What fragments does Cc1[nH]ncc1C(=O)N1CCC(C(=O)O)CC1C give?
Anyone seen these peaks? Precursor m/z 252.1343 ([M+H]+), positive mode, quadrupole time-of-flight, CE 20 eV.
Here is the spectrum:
m/z 109.040=1.000 <C5H5N2O+>; 126.092=0.137 <C7H12NO+>; 144.102=0.876 <C7H14NO2+>; 252.135=0.156 <C12H18N3O3+>.
